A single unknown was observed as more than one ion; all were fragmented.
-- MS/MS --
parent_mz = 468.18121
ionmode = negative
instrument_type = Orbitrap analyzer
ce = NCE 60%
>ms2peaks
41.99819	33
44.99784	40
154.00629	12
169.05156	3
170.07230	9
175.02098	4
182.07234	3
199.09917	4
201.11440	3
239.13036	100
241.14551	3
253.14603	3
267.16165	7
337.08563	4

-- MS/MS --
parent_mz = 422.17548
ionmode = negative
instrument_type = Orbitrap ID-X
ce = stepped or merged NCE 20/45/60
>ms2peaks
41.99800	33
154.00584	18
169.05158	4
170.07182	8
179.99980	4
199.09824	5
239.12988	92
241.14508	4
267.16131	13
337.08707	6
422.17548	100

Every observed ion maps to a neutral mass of 423.1830 from 468.18121 as [M+HCOO]-, 423.1828 from 422.17548 as [M-H]-.
1. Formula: C23H26ClN5O
2. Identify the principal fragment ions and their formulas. from the [M-H]- precursor, 267.16131 C16H19N4-, 239.12988 C14H15N4-, 170.07182 C10H8N3-, 154.00584 C7H5ClNO-, 41.99800 CNO-
3. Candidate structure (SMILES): O=C(c1ccccc1Cl)N1CCC2(CC1)Nc1cccnc1N=C2NC1CCCC1
4. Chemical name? 1-(2-CHLOROBENZOYL)-N-CYCLOPENTYL-1'H-SPIRO[PIPERIDINE-4,2'-PYRIDO[2,3-B]PYRAZIN]-3'-AMINE
